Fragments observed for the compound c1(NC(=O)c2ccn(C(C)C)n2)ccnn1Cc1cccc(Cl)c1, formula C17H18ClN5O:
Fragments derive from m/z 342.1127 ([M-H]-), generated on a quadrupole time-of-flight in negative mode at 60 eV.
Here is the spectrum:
(67.030, 1.000) [C3H3N2-] | (81.033, 0.168) | (82.066, 0.546) | (93.046, 0.044) [C5H5N2-] | (107.013, 0.084) | (108.020, 0.910) [C4H2N3O-] | (135.031, 0.034) | (173.083, 0.034) | (175.048, 0.141) | (202.075, 0.067) | (219.034, 0.034) [C11H8ClN2O-] | (232.036, 0.046)
Ion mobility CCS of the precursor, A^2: 182.5
